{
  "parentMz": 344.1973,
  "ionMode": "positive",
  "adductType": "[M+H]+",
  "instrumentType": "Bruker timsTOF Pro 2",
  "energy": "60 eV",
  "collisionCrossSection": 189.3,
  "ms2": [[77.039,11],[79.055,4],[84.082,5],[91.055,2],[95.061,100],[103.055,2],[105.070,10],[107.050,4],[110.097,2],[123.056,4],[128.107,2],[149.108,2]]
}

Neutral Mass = 343.1896
Precursor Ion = C19H26N3O3+
Fragments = 123.056 C6H7N2O+; 107.050 C7H7O+; 105.070 C8H9+; 95.061 C5H7N2+; 84.082 C5H10N+; 79.055 C6H7+; 77.039 C6H5+
Diagnostic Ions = 77.039 = phenyl
Formula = C19H25N3O3
Rdbe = 9
Groups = amide, benzene ring, morpholine, pyrazole
Smiles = [nH]1nc(CC(=O)N2CC(COc3ccccc3)OC(C)(C)C2)cc1C
